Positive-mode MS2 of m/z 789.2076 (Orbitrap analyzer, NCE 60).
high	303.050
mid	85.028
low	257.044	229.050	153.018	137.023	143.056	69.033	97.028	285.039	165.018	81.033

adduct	[M+H]+
fragments	303.050 C15H11O7+; 257.044 C14H9O5+; 153.018 C7H5O4+; 137.023 C7H5O3+; 85.028 C4H5O2+
formula	C33H40O22
rdbe	14
class	Phenylpropanoids and polyketides / Flavonoids
name	Quercetin 3-O-beta-D-glucose-7-O-beta-D-gentiobioside
smiles	c1c(OC2OC(COC3OC(CO)C(O)C(O)C3O)C(O)C(O)C2O)cc(O)c2c(=O)c(OC3OC(CO)C(O)C(O)C3O)c(-c3ccc(O)c(O)c3)oc12
